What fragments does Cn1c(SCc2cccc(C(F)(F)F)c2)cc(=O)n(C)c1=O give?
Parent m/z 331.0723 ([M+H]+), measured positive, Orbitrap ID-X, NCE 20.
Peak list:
large (30-100%): 311.066 [C14H13F2N2O2S+], 331.072 [C14H14F3N2O2S+]
medium (5-30%): 141.051 [C8H7F2+], 159.042 [C8H6F3+]
small (0-5%): 222.073, 234.039, 299.066 [C13H13F2N2O2S+], 307.075
